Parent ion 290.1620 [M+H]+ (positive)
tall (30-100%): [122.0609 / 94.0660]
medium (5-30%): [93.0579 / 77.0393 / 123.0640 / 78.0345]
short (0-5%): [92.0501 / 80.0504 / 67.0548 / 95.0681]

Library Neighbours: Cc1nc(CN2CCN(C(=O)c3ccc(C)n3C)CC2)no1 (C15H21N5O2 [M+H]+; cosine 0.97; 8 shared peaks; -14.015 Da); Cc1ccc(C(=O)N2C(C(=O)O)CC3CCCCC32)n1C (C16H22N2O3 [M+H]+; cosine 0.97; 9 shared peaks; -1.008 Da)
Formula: C14H19N5O2
Smiles: COC1CN(C(=O)c2c(C)ccn2C)CC1c1c[nH]nn1
Instrument: Bruker timsTOF Pro 2
Collision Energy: 60 eV
